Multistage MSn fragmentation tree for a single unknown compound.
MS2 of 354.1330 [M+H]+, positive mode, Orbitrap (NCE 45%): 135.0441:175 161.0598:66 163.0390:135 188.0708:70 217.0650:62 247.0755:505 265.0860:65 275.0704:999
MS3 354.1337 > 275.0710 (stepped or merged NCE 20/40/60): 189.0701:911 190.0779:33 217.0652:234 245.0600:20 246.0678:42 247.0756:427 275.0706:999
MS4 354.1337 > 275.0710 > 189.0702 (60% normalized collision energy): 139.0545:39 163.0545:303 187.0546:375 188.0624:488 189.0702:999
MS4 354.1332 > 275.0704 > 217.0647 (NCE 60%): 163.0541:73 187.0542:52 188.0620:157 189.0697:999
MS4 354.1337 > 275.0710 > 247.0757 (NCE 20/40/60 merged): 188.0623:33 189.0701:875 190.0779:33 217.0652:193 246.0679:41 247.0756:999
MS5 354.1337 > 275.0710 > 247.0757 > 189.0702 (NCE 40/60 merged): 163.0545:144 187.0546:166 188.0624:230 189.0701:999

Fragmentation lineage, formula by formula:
C20H20NO5+ -(C2H9NO2)-> C18H11O3+ -(C2H2O2)-> C16H9O+
C20H20NO5+ -(C2H9NO2)-> C18H11O3+ -(CO)-> C17H11O2+ -(C2H2O2)-> C15H9+
- Deduce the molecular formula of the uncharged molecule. C20H19NO5
- Any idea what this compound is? Chelidonine
- Proposed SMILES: C1c2cc3c(cc2C2C(c4ccc5c(c4CN2C)OCO5)C1O)OCO3
- Which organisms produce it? Chelidonium majus, Stylophorum diphyllum and others
